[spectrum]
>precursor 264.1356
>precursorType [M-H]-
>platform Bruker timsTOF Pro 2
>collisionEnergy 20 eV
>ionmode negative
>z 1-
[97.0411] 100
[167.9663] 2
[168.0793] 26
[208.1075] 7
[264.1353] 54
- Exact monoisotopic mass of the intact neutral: 265.1426
- What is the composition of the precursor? C13H18N3O3-
- What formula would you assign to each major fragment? 208.1075 C10H14N3O2-; 168.0793 C7H10N3O2-; 97.0411 C4H5N2O-
- What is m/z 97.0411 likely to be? C4H5N2O-
- Loss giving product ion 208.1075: C3H4O
- Top-ranked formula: C13H19N3O3
- How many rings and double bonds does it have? 6
- List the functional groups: amide
- Propose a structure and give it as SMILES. Cc1cc(NC(=O)CN(C)C(=O)C2CCCC2)no1
